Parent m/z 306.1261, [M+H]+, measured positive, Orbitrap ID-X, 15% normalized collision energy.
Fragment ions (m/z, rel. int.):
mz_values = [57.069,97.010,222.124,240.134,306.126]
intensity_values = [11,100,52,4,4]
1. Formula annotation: C15H19N3O2S
2. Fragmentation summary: 222.124 C11H16N3O2+, 97.010 C5H5S+, 57.069 C4H9+
3. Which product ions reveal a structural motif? 57.069 = butyl cation
4. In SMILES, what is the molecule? CC(C)(C)c1noc(C2CC(=O)N(Cc3cccs3)C2)n1
